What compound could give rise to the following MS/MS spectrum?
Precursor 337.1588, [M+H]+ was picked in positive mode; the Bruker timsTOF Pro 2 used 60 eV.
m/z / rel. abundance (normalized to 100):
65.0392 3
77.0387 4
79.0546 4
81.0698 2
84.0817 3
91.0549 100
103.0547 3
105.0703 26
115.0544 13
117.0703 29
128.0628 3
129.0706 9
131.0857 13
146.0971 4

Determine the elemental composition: C17H24N2O3S. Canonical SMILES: c1cccc(C2CCCN(C(=O)NC3CCS(=O)(=O)C3)CC2)c1.
